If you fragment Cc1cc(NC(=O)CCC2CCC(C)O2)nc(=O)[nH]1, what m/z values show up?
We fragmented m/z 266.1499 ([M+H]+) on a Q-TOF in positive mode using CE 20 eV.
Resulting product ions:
#  m/z  Relative
1  79.0546  3
2  81.0700  23
3  95.0856  25
4  99.0804  3
5  123.0806  66
6  126.0668  100
7  141.0918  47
8  266.1523  17
CCS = 160.7
